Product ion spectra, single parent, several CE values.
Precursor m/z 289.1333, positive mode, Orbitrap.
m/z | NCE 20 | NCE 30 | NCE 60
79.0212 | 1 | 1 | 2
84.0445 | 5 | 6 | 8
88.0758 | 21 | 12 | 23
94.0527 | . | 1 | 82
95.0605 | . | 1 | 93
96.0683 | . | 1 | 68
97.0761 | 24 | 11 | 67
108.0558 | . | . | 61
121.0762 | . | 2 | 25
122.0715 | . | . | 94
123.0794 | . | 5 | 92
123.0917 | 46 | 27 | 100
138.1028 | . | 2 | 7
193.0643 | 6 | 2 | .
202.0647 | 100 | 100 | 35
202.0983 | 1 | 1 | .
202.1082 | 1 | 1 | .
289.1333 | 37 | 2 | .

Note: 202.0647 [C7H12N3O2S+] is the top peak at low CE, replaced by 123.0917 [C7H11N2+] once the energy is high.
ADDUCT: [M+H]+
FRAGMENTS: 202.0647 C7H12N3O2S+; 123.0917 C7H11N2+; 122.0715 C6H8N3+; 121.0762 C7H9N2+; 97.0761 C5H9N2+; 96.0683 C5H8N2+; 95.0605 C5H7N2+; 94.0527 C5H6N2+
FORMULA: C11H20N4O3S
SMILES: Cc1nn(C)cc1C(C)NS(=O)(=O)N1CCOCC1
